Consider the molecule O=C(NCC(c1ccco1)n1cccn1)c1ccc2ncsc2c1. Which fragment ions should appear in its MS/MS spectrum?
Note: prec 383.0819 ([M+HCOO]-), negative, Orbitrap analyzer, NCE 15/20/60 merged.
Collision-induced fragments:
44.998 37
67.030 53 C3H3N2-
337.076 100 C17H13N4O2S-
